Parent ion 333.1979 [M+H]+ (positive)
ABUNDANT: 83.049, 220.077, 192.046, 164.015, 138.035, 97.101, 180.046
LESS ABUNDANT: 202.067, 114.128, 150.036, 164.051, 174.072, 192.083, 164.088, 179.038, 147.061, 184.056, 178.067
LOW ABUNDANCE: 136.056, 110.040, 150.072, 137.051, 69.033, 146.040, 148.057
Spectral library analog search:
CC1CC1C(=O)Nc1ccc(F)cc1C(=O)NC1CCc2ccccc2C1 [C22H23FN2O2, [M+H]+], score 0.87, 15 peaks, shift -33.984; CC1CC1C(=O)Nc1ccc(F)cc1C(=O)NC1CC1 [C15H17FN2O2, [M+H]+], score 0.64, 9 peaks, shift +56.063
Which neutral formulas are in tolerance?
C20H29O2P (+0.3 ppm), C14H28F4N2S (-0.9 ppm), C19H25FN2O2 (+1.9 ppm), C14H28N4O3S (+7.3 ppm), C16H26F6 (-9.8 ppm); 27 CHNOPSFCl formulas within 10 ppm
Anyone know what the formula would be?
C19H25FN2O2
Report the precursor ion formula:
C19H26FN2O2+
Determine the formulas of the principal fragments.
220.077 C12H11FNO2+, 192.046 C10H7FNO2+, 164.015 C8H3FNO2+, 138.035 C7H5FNO+, 83.049 C5H7O+
Groups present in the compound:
amide, benzene ring, aryl fluoride
Output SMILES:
CC1CC1C(=O)Nc1ccc(F)cc1C(=O)NC1CCCCCC1
Which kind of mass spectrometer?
Bruker timsTOF Pro 2
Energy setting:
40 eV
CCS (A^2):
185.9
